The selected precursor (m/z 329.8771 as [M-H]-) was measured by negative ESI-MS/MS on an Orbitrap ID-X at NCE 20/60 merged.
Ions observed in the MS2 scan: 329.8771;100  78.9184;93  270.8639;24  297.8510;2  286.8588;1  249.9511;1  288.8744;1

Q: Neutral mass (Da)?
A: 330.8844
Q: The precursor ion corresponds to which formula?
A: C10H6Br2NO2-
Q: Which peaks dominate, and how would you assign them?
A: 270.8639 C8H3Br2N-; 78.9184 Br-
Q: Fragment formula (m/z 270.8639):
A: C8H3Br2N-
Q: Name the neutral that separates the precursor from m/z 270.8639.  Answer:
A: C2H3O2
Q: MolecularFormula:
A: C10H7Br2NO2
Q: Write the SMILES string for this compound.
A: COC(=O)c1c[nH]c2cc(Br)c(Br)cc12
